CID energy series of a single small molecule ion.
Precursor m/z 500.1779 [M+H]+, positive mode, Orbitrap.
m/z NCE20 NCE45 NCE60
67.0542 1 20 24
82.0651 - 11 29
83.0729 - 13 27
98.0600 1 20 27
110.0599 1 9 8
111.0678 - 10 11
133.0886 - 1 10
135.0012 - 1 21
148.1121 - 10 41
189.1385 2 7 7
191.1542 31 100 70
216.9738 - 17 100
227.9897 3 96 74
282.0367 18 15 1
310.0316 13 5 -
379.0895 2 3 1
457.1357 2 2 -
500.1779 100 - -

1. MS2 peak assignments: 310.0316 C12H12N3O3S2+; 282.0367 C11H12N3O2S2+; 227.9897 C7H6N3O2S2+; 191.1542 C12H19N2+; 148.1121 C10H14N+; 135.0012 C6H3N2S+; 133.0886 C9H11N+; 111.0678 C6H9NO+
2. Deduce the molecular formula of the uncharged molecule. C24H29N5O3S2
3. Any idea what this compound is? 4-({4-[4-(2,3-DIMETHYLPHENYL)PIPERAZINE-1-CARBONYL]PIPERIDIN-1-YL}SULFONYL)-2,1,3-BENZOTHIADIAZOLE
4. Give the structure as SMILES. Cc1cccc(N2CCN(C(=O)C3CCN(S(=O)(=O)c4cccc5nsnc45)CC3)CC2)c1C
